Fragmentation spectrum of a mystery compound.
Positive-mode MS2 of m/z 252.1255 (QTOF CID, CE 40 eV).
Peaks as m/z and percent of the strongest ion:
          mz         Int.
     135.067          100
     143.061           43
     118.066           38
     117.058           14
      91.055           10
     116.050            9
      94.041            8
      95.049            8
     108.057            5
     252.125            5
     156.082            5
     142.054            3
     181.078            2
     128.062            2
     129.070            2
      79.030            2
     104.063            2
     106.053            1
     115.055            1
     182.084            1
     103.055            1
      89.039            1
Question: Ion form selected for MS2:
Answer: [M+H]+
Question: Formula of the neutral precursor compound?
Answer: C14H13N5
Question: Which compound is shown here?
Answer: 2-{2-methyl-[1,2,4]triazolo[1,5-b]pyridazin-6-yl}-2,3-dihydro-1H-isoindole
Question: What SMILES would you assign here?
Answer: Cc1nc2ccc(N3Cc4ccccc4C3)nn2n1
